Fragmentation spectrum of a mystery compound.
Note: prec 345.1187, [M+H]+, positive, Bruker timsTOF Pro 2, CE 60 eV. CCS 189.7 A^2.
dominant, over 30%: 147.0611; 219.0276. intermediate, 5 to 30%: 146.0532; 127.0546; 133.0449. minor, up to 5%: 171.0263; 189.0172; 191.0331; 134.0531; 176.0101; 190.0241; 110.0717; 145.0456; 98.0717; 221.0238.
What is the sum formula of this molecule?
C17H17FN4OS
Report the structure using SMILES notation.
Cc1sc(C(=O)NCc2nnc(C)n2C)cc1-c1ccc(F)cc1
